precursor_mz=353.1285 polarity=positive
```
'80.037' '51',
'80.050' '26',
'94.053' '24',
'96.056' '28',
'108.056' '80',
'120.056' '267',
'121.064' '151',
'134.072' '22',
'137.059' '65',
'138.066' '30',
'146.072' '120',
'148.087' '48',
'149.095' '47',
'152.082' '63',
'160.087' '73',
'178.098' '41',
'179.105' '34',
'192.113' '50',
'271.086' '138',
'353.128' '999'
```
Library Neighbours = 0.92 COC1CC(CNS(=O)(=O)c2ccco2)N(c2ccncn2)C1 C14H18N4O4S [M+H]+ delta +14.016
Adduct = [M+H]+
Formula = C15H20N4O4S
Precursor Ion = C15H21N4O4S+
Fragments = 271.086 C10H15N4O3S+, 160.087 C9H10N3+, 146.072 C8H8N3+, 120.056 C6H6N3+, 108.056 C5H6N3+
Groups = methoxy, sulfonamide, pyrrolidine, furan, pyrimidine
Smiles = COC1CC(CNS(=O)(=O)c2ccc(C)o2)N(c2ccncn2)C1
Instrument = Bruker timsTOF Pro 2
Collision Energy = stepped 20/40/60 eV
Ccs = 178.6
